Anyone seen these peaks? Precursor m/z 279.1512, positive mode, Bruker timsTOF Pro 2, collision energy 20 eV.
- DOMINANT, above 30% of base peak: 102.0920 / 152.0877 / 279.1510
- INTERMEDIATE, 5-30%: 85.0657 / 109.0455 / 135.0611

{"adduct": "[M+H]+", "neutral_mass": "278.1431", "candidate_formulas": "C12H20F2N2O3 (-1.0 ppm), C15H19FN2O2 (+3.1 ppm), C15H22N2OS (-4.9 ppm), C18H18N2O (+7.2 ppm), C10H22N4O3S (+9.6 ppm); 15 CHNOPSFCl formulas within 10 ppm", "formula": "C15H19FN2O2", "fragments": "152.0877 C9H11FN+, 102.0920 C5H12NO+, 85.0657 C5H9O+", "smiles": "O=C(NC1CCCOC1)NC1CC1c1ccccc1F"}
